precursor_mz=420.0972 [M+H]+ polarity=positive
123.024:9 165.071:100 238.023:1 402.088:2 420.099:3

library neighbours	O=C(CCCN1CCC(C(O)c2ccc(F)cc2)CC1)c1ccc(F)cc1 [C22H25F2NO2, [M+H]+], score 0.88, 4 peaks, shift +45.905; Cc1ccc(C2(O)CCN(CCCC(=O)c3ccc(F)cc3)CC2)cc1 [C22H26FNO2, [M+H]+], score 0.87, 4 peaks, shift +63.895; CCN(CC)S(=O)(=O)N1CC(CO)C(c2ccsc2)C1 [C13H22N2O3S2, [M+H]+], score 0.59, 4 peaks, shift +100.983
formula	C21H23BrFNO2
fragments	165.071 C10H10FO+, 123.024 C7H4FO+
class	Organic oxygen compounds > Organooxygen compounds > Carbonyl compounds
smiles	O=C(CCCN1CCC(O)(c2ccc(Br)cc2)CC1)c1ccc(F)cc1
name	bromperidol
instrument	Orbitrap ID-X
collision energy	NCE 30%
